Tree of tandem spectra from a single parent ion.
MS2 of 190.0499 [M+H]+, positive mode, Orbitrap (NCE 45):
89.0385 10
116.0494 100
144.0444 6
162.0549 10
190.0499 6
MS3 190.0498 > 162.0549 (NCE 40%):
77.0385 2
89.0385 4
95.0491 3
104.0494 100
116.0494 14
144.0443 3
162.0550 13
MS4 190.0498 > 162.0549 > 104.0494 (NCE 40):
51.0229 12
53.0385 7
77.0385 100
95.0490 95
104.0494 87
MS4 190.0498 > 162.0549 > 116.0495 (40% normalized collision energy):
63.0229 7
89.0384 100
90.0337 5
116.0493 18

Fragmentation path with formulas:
C10H8NO3+ -(CO)-> C9H8NO2+ -(C2H2O2)-> C7H6N+
C10H8NO3+ -(CO)-> C9H8NO2+ -(CH2O2)-> C8H6N+
What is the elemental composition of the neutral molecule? C10H7NO3. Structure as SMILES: c1ccc(-c2nc(C(=O)O)co2)cc1.
